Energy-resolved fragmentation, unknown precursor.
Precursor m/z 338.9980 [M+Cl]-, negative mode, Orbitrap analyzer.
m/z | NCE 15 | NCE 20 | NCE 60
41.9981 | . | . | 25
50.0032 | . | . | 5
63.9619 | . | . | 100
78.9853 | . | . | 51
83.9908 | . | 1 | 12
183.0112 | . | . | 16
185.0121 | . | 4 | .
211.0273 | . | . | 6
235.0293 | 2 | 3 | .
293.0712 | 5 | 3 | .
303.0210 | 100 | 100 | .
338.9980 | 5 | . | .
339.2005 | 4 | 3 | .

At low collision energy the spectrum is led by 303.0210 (C11H12ClN2O4S-); at high energy, 63.9619 (O2S-) takes over.
Fragment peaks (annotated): 303.0210 C11H12ClN2O4S-; 78.9853 CH3O2S-; 63.9619 O2S-; 41.9981 CNO-. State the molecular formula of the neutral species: C11H13ClN2O4S. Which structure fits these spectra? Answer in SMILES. COc1ncc(C(=O)NC2CCS(=O)(=O)C2)cc1Cl.
